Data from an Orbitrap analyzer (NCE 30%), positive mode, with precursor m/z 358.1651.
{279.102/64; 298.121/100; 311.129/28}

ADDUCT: [M+H]+
FORMULA: C20H23NO5
FRAGMENTS: 311.129 C19H19O4+; 298.121 C18H18O4+; 279.102 C18H15O3+
RDBE: 10
CLASS: Alkaloids and derivatives > Aporphines
NAME: Rogersine beta-N-oxide
SMILES: COc1cc2c(cc1O)CC1c3c(cc(OC)c(OC)c3-2)CC[N+]1(C)[O-]
